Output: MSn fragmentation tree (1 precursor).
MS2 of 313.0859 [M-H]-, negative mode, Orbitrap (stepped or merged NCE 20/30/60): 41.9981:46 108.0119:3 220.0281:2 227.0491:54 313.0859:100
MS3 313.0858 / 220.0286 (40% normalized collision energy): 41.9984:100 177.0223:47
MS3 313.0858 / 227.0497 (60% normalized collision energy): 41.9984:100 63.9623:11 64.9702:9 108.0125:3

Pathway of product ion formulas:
C13H17N2O5S-, minus C4H6O2 gives C9H11N2O3S-
- Deduce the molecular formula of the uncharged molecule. C13H18N2O5S
- Please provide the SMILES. CC(CNC(=O)c1cccc(S(=O)(=O)N(C)C)c1)C(=O)O
